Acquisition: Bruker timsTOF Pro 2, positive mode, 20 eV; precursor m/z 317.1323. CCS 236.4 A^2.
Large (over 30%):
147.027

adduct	[M+H]+
neutral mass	316.1245
formula	C17H20N2O2S
smiles	CN1CCCC(C(=O)N(C)Cc2csc3ccccc23)C1=O
